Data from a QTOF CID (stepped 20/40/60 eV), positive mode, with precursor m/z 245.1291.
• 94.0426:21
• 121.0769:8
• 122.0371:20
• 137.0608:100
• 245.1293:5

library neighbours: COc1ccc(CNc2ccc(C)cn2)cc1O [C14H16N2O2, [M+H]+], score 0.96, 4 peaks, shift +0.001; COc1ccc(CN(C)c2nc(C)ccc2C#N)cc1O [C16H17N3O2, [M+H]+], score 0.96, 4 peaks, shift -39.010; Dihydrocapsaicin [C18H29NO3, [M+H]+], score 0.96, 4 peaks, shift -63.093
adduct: [M+H]+
neutral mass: 244.1212
formula: C14H16N2O2
fragments: 137.0608 C8H9O2+; 122.0371 C7H6O2+; 121.0769 C7H9N2+; 94.0426 C6H6O+
smiles: COc1ccc(CN(C)c2ccccn2)cc1O
